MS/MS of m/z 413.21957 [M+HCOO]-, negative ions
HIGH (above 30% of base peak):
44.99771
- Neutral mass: 368.2212
- Candidate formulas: C21H28N4O2 (+0.4 ppm), C14H28N10S (-1.5 ppm), C11H29FN10OS (-4.6 ppm), C20H33ClN2O2 (-4.6 ppm); 21 CHNOPSFCl formulas within 5 ppm
- Assigned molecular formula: C21H28N4O2
- Can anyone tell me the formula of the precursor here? C22H29N4O4-
- From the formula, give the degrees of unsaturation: 10
- Candidate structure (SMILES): Cc1ccccc1C(=O)NC1CCN(C(=O)c2cnn(C(C)(C)C)c2)CC1
- MS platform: Orbitrap ID-X
- Energy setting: 60% (normalized)
